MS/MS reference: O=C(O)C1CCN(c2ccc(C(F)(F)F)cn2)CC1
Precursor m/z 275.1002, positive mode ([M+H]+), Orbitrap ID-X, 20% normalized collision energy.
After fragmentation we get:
**intense (>30%)** 275.100
**moderate (5-30%)** 229.095 / 257.090
**faint (<5%)** 175.048
